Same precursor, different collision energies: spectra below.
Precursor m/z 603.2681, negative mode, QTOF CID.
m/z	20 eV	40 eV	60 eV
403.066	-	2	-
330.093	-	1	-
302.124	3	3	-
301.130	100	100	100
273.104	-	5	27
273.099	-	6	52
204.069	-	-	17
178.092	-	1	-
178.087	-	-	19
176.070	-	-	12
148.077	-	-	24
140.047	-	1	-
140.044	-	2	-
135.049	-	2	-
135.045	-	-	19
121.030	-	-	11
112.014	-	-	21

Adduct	[2M-H]-
Fragments	301.130 C15H17N4O3-; 148.077 C9H10NO-; 121.030 C7H5O2-
Formula	C15H18N4O3
Smiles	C1CN(C(=O)c2cnnn2CC)CC(c2cccc(O)c2)O1
